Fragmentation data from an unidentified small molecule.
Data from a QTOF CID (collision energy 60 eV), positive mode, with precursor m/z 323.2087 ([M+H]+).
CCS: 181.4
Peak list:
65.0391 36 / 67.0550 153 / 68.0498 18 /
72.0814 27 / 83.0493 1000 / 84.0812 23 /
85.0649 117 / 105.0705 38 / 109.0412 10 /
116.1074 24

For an [M+H]+ ion, the uncharged species has mass 323.2087 - 1.0073 = 322.2014 Da.
formula_candidates=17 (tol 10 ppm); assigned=C16H26N4O3; error=+2.9 ppm; rdbe=6
Annotated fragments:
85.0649 C5H9O+, loss of C11H18N4O2
83.0493 C5H7O+, loss of C11H20N4O2
67.0550 C5H7+, loss of C11H20N4O3
65.0391 C5H5+, loss of C11H22N4O3
Formula C16H26N4O3 - structure CC(C)C(NC(=O)N(C)C1CCOCC1)c1nc(C2CC2)no1.
